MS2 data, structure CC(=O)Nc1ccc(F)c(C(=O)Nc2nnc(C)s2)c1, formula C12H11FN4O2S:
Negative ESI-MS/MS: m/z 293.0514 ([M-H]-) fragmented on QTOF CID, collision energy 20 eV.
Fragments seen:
+++ [over 30%]: 232.0189 246.0346
++ [5 to 30%]: 152.0527 190.0083 204.0235 220.0530 231.0108 233.0266 273.0455 293.0520
+ [up to 5%]: 216.9953
Ion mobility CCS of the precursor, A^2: 169.8
